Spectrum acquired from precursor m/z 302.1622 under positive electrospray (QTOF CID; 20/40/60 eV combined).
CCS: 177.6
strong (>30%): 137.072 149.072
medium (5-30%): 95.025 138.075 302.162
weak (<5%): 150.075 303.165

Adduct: [M+H]+
Neutral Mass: 301.1539
Candidate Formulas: C12H20FN5O3 (-0.3 ppm), C13H24N3O3P (-2.0 ppm), C15H19N5O2 (+3.5 ppm), C15H27NOS2 (+5.0 ppm), C11H25ClFN3O3 (-6.4 ppm); 22 CHNOPSFCl formulas within 10 ppm
Formula: C15H19N5O2
Precursor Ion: C15H20N5O2+
Fragments: 149.072 C8H9N2O+; 137.072 C7H9N2O+; 95.025 C4H3N2O+
Groups: amide, pyrazole
Smiles: C1CCC1n1cc(C(=O)NCc2cc3n(n2)CCCO3)cn1
Name: 1-cyclobutyl-N-({5H,6H,7H-pyrazolo[3,2-b][1,3]oxazin-2-yl}methyl)-1H-pyrazole-4-carboxamide
